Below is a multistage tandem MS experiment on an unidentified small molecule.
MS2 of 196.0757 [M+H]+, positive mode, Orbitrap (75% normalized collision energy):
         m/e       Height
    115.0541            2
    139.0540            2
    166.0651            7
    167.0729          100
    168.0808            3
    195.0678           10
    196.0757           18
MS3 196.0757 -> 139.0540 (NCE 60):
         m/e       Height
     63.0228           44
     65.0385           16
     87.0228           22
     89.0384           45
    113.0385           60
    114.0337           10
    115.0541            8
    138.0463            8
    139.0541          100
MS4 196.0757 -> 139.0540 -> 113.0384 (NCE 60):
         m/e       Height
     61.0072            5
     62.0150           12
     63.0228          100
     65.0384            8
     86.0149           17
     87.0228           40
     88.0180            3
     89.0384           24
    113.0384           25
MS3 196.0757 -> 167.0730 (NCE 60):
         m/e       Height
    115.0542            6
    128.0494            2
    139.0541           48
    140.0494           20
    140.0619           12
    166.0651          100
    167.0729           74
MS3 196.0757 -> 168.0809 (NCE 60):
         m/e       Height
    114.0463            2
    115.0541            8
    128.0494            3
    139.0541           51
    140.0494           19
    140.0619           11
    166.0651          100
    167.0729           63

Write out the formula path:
C13H10NO+ -(C2H3NO)-> C11H7+ -(C2H2)-> C9H5+
C13H10NO+ -(CHO)-> C12H9N+
C13H10NO+ -(CO)-> C12H10N+
Formula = C13H9NO
Np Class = Alkaloids; Anthranilic acid alkaloids; Acridone alkaloids
Smiles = O=c1c2ccccc2[nH]c2ccccc12
Name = acridone
Reported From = Thamnosma montana
